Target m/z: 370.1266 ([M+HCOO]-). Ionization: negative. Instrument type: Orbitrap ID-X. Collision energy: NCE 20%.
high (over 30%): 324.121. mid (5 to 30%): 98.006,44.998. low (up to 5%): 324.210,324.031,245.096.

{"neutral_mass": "325.1283", "formula": "C15H23N3OS2", "precursor_ion": "C16H24N3O3S2-", "fragments": "324.121 C15H22N3OS2-, 98.006 C4H4NS-", "smiles": "O=C(NCC1CCN(C2CCSC2)CC1)Nc1cccs1"}
